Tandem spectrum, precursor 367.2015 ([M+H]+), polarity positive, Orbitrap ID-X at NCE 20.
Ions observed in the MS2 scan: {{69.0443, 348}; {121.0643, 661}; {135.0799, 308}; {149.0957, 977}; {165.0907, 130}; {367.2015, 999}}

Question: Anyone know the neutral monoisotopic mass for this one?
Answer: 366.1943
Question: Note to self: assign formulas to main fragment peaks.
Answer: 149.0957 C10H13O+; 121.0643 C8H9O+; 69.0443 C3H5N2+
Question: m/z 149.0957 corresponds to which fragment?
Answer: C10H13O+
Question: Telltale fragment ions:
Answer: 121.0643 = methoxybenzyl
Question: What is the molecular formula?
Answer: C22H26N2O3
Question: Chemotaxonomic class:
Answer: Benzene and substituted derivatives / Benzylethers
Question: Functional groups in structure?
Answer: methoxy, benzene ring, imidazole
Question: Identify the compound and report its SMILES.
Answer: COc1ccc(CCCOC(Cn2ccnc2)c2ccc(OC)cc2)cc1
